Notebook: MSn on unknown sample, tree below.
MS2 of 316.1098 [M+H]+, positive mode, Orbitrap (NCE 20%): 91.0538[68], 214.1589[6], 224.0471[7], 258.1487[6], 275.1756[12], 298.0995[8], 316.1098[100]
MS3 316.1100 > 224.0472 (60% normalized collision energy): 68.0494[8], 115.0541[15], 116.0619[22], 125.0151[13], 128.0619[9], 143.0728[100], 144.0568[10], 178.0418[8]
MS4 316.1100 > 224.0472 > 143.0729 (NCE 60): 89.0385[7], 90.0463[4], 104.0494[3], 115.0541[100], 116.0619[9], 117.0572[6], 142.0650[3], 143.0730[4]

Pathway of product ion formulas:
C18H19ClNO2+ -(C7H8)-> C11H11ClNO2+ -(CH2ClO2)-> C10H9N+
Formula: C18H18ClNO2
Smiles: Clc1ccc(C2CN(Cc3ccccc3)CC2C(=O)O)cc1
Name: Trans-1-benzyl-4-(4-chlorophenyl)pyrrolidine-3-carboxylic acid
